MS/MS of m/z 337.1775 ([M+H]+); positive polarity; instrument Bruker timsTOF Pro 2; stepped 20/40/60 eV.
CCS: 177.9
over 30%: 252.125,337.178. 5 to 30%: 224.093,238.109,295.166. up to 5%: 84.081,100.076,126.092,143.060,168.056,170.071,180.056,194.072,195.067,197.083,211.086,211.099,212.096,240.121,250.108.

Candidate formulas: C20H23F3O (+0.4 ppm), C18H20N6O (+1.1 ppm), C14H26ClFN4O2 (-7.8 ppm), C9H23F3N6O4 (-9.1 ppm); 41 CHNOPSFCl formulas within 10 ppm
Formula: C18H20N6O
Substructures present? amide, benzene ring, pyrazole, pyrimidine
Deduced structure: CC(=O)N1CCCN(c2ncnc3c2cnn3-c2ccccc2)CC1
